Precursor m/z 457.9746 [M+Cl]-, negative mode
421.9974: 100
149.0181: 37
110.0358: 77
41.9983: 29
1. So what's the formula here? C17H12Cl3N5O2
2. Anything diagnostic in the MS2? 41.9983 = cyanate
3. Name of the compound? Carboxyamidotriazole
4. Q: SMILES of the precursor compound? NC(=O)c1nnn(Cc2cc(Cl)c(C(=O)c3ccc(Cl)cc3)c(Cl)c2)c1N
5. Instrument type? Orbitrap ID-X, MSn scans merged into one pseudo-MS2
6. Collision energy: stepped or merged NCE 15/20/40/60
